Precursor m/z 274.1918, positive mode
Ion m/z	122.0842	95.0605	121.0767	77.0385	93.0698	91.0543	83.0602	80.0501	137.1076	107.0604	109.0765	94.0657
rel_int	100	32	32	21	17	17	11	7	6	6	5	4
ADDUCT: [M+H]+
FORMULA: C16H23N3O
PRECURSOR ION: C16H24N3O+
DIAGNOSTIC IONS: 91.0543 = benzyl/tropylium; 77.0385 = phenyl
SMILES: CC(C)(C)c1n[nH]cc1CNCc1ccccc1CO
NAME: [2-({[(3-tert-butyl-1H-pyrazol-4-yl)methyl]amino}methyl)phenyl]methanol
INSTRUMENT: Bruker timsTOF Pro 2
COLLISION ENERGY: 60 eV
CCS: 168.3
